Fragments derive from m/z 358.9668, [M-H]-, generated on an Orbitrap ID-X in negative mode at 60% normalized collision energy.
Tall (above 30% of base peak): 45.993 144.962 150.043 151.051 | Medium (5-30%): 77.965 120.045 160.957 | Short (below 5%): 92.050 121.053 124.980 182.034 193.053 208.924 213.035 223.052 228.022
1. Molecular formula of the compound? C13H10Cl2N2O4S
2. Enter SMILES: Cc1cc([N+](=O)[O-])ccc1NS(=O)(=O)c1cc(Cl)ccc1Cl
